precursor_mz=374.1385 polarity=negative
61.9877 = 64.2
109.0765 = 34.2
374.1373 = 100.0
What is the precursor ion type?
[M+Cl]-
Determine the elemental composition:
C18H21N5O2
Does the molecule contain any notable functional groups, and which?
benzene ring
Which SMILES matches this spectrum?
CCOc1cc(CNc2nnnn2C)ccc1OCc1ccccc1
Name:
N-[4-(benzyloxy)-3-ethoxybenzyl]-1-methyl-1H-tetrazol-5-amine
Which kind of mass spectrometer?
Orbitrap ID-X
Which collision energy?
stepped or merged NCE 15/20/60
